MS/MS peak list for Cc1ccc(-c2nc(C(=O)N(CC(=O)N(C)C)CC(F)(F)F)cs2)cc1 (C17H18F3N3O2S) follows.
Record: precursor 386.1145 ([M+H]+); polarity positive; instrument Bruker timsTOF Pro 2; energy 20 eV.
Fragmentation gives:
202.0326  0.22 (C11H8NOS+), 313.0622  0.71 (C14H12F3N2OS+), 315.0589  0.05, 341.0571  1.00 (C15H12F3N2O2S+), 343.0554  0.07, 386.1151  0.02 (C17H19F3N3O2S+)
Ion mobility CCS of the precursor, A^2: 182.8
